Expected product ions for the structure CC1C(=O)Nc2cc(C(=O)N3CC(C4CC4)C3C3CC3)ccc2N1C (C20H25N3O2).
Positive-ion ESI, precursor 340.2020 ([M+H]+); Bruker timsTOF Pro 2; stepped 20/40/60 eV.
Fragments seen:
Abundant (> 30 %) at m/z 160.064 [C9H8N2O+]; 203.083 [C11H11N2O2+].
Less abundant (5–30 %) at m/z 132.069 [C8H8N2+]; 175.087 [C10H11N2O+]; 232.109 [C12H14N3O2+]; 340.203 [C20H26N3O2+].
